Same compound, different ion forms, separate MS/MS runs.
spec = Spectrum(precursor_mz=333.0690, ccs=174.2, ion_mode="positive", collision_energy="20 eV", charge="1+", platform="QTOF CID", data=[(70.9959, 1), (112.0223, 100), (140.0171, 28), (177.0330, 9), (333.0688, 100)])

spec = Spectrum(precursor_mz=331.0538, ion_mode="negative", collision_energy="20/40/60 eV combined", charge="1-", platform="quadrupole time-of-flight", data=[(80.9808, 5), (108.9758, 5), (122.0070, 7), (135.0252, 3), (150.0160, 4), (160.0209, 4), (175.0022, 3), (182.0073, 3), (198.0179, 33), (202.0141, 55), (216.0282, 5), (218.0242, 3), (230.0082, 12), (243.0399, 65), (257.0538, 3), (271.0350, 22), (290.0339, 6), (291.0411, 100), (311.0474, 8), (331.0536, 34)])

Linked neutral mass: 332.0617 from 333.0690 as [M+H]+; 332.0611 from 331.0538 as [M-H]-
formula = C14H12F4N2OS
fragments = from the [M+H]+ precursor, 140.0171 C6H6NOS+
smiles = Cc1nc(CC(=O)NC(c2ccc(F)cc2)C(F)(F)F)cs1
